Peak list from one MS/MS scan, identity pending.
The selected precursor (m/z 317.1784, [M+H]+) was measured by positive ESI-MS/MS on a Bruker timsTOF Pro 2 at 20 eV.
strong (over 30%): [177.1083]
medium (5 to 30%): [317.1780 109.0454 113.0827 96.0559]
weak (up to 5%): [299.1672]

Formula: C17H21FN4O
Smiles: CC(NC(=O)C1(c2ccc(F)cc2)CCCCC1)c1nc[nH]n1
Name: 1-(4-fluorophenyl)-N-[1-(1H-1,2,4-triazol-3-yl)ethyl]cyclohexane-1-carboxamide
